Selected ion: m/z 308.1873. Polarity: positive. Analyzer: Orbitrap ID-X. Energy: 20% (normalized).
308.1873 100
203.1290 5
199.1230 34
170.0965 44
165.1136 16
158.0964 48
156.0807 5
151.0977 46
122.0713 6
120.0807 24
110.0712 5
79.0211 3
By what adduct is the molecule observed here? [M+H-H2O]+
What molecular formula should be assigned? C18H23N5O
Proposed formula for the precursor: C18H22N5+
Molecular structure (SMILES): c1cnc(OCC2CCN(c3cc(C4CCC4)ncn3)CC2)cn1
